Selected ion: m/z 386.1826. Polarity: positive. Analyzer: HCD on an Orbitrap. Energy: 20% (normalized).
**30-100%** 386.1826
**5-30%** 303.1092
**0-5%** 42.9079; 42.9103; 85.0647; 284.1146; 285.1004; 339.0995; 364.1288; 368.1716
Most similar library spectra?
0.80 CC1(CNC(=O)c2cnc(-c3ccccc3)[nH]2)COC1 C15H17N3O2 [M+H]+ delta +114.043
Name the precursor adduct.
[M+H]+
Top-ranked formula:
C19H23N5O4
Structure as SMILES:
c1(OCC)ccc(N2CCn3c2nnc(C(=O)NCC2CCCO2)c3=O)cc1
